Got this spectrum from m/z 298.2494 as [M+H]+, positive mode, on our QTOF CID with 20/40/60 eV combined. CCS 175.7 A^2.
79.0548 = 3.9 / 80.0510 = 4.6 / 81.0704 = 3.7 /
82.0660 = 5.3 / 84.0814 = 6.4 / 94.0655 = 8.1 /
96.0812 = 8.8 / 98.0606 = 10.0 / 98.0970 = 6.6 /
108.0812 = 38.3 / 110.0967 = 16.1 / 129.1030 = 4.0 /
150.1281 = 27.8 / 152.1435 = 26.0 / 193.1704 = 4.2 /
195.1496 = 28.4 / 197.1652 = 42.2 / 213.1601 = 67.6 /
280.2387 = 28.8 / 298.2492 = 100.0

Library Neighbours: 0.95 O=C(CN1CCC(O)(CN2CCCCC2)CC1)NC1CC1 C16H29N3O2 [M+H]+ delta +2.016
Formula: C16H31N3O2
Smiles: CC(C)NC(=O)CN1CCC(O)(CN2CCCCC2)CC1
